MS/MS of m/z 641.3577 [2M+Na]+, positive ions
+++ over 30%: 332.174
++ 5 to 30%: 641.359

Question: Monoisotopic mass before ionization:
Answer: 309.1841
Question: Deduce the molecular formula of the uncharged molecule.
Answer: C19H23N3O
Question: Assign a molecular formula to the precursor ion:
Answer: C38H46N6NaO2+
Question: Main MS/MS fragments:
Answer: 332.174 C19H23N3NaO+
Question: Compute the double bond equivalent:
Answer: 10
Question: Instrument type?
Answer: Bruker timsTOF Pro 2
Question: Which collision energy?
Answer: stepped 20/40/60 eV
Question: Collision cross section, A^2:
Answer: 258.3
